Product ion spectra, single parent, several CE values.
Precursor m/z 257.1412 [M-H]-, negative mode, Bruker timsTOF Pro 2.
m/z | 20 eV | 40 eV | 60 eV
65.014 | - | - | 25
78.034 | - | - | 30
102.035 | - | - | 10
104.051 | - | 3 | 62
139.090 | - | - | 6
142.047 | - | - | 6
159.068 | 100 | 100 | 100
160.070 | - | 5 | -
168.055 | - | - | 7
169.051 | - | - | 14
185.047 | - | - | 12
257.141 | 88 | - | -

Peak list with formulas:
185.047 C9H5N4O-; 169.051 C9H5N4-; 159.068 C8H7N4-; 78.034 C5H4N-; 65.014 C3HN2-
Best-fit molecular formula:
C14H18N4O
Can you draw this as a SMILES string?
c1(NC(=O)CCC(C)C)cc(-c2ccncc2)n[nH]1
